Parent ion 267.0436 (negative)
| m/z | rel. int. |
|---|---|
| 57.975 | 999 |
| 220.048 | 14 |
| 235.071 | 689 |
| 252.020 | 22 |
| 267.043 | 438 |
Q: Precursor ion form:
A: [M-H]-
Q: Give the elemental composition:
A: C11H12N2O4S
Q: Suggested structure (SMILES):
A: n1[nH]c(=S)oc1-c1cc(OC)c(OC)c(OC)c1
Q: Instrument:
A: Orbitrap ID-X
Q: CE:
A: NCE 20
